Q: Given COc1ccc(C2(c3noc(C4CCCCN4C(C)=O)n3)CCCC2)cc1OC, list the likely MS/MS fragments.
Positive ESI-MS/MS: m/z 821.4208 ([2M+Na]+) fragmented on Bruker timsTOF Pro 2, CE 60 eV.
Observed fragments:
mz,intensity
107.0223,2
176.0685,14
205.1226,19
422.2044,100
